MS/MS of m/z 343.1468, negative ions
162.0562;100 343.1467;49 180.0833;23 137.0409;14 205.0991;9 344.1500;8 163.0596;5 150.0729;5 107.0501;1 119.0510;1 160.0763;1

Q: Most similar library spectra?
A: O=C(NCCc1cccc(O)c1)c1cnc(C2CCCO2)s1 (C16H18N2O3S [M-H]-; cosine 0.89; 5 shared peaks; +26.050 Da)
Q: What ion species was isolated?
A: [M-H]-
Q: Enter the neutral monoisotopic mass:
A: 344.1536
Q: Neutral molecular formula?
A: C19H21FN2O3
Q: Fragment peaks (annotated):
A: 180.0833 C10H11FNO-; 162.0562 C9H8NO2-; 150.0729 C9H9FN-; 137.0409 C8H6FO-
Q: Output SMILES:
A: O=C(NCCc1cccc(O)c1)N1CCOC(c2cccc(F)c2)C1
Q: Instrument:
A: Bruker timsTOF Pro 2
Q: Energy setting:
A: 20 eV
Q: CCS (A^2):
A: 178.7
